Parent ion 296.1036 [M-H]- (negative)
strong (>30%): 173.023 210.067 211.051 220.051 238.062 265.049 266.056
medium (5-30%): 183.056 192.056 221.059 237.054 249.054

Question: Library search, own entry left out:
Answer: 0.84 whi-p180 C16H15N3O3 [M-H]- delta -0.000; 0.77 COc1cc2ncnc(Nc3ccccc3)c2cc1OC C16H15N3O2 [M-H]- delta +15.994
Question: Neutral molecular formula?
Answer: C16H15N3O3
Question: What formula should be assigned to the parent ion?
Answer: C16H14N3O3-
Question: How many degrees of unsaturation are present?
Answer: 11
Question: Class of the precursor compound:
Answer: Benzodiazines
Question: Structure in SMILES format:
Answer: COc1cc2ncnc(Nc3ccc(O)cc3)c2cc1OC
Question: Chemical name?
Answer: JANEX-1
Question: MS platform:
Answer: Orbitrap ID-X
Question: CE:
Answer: NCE 60
